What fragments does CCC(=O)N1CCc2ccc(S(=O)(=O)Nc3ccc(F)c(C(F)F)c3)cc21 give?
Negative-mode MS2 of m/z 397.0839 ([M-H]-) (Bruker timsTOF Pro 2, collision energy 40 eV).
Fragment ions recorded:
117.0589[0.05] C8H7N-,159.0307[0.10],160.0381[0.50] C7H5F3N-
181.0206[0.25],237.0829[0.07],257.0899[0.05]
277.0964[0.16],293.1110[0.05],301.0456[0.08] C15H10FN2O2S-
313.0401[0.09],333.1227[0.09],339.0429[0.19] C15H10F3N2O2S-
340.0498[0.12] C15H11F3N2O2S-,341.0578[0.09] C15H12F3N2O2S-,357.0718[0.07] C18H14FN2O3S-
397.0850[1.00] C18H16F3N2O3S-
CCS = 186.8
